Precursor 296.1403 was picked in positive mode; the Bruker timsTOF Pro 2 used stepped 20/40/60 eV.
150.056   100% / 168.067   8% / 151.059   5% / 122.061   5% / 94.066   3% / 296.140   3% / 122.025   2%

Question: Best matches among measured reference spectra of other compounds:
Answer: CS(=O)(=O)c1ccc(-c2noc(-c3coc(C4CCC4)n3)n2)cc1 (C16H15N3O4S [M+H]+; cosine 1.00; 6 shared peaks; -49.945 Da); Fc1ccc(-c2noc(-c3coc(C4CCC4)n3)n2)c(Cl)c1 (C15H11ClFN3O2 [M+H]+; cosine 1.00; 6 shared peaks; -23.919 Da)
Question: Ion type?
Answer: [M+H]+
Question: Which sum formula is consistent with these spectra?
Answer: C17H17N3O2
Question: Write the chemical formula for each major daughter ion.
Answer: 122.061 C7H8NO+, 94.066 C6H8N+
Question: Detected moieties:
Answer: benzene ring
Question: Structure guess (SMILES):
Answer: CCc1ccc(-c2noc(-c3coc(C4CCC4)n3)n2)cc1
Question: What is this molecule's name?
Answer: 5-(2-cyclobutyl-1,3-oxazol-4-yl)-3-(4-ethylphenyl)-1,2,4-oxadiazole
